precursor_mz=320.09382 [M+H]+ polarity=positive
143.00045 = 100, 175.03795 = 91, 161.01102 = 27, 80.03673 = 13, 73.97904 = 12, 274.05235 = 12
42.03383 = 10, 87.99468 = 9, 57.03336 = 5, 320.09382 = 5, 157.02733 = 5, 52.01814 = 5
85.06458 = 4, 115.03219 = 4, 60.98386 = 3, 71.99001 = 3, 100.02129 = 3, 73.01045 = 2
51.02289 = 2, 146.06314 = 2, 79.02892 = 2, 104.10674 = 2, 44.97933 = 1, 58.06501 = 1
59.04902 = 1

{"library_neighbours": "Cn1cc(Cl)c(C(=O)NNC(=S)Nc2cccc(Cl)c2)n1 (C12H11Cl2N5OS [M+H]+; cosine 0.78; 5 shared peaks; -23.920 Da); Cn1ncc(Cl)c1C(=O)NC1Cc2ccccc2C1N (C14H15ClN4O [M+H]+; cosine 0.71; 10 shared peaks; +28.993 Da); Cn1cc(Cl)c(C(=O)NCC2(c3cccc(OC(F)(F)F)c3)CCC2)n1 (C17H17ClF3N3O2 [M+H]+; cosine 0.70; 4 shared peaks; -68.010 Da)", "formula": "C11H18ClN5O2S", "fragments": "175.03795 C5H8ClN4O+, 143.00045 C5H4ClN2O+, 80.03673 C4H4N2+", "smiles": "CCOCCCNC(=S)NNC(=O)c1nn(C)cc1Cl", "instrument": "Orbitrap ID-X, MSn scans merged into one pseudo-MS2", "collision_energy": "NCE 15/20/40/60 merged"}
